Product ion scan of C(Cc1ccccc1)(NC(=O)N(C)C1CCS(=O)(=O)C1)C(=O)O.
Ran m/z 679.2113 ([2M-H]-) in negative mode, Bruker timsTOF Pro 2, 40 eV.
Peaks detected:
30-100%	190.051 [C10H8NO3-], 339.102 [C15H19N2O5S-]
5-30%	147.045 [C9H7O2-], 164.072 [C9H10NO2-], 221.093 [C11H13N2O3-]
